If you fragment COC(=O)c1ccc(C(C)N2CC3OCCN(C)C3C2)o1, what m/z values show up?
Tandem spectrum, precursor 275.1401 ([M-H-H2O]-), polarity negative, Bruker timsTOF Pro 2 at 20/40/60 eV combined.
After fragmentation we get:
strong (>30%): 122.0613 134.0249 193.0982 275.1404
medium (5-30%): 107.0389
weak (<5%): 124.0401 152.0713
Collision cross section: 170.8
